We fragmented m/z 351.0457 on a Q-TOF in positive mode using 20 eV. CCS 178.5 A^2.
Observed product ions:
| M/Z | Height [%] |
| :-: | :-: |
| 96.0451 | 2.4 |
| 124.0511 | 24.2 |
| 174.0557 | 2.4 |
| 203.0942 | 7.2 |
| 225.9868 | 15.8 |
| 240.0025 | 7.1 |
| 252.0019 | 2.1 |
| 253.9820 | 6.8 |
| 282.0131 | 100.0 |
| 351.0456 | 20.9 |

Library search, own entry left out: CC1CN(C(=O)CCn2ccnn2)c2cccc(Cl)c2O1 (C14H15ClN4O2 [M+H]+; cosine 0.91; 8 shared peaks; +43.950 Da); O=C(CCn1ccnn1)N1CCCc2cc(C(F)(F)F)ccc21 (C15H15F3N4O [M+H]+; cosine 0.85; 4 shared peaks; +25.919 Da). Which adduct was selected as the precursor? [M+H]+. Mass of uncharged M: 350.0378. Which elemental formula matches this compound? C14H15BrN4O2. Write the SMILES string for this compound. CC1CN(C(=O)CCn2ccnn2)c2cc(Br)ccc2O1. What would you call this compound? 1-(6-bromo-2-methyl-3,4-dihydro-2H-1,4-benzoxazin-4-yl)-3-(1H-1,2,3-triazol-1-yl)propan-1-one.
